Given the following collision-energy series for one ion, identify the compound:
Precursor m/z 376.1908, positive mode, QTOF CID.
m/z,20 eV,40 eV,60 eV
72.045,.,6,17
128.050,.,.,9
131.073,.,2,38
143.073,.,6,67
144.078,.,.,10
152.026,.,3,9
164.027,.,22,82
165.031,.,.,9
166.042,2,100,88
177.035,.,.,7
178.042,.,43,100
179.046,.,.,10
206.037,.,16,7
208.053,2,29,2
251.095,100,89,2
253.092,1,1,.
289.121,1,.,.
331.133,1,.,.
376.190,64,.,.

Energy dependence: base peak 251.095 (C13H16ClN2O+) at low CE -> 178.042 (C10H9ClN+) at high CE.
Adduct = [M+H]+
Formula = C19H26ClN5O
Smiles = CC(C)Cn1ncnc1CN1CC(CC(=O)N(C)C)c2cc(Cl)ccc21
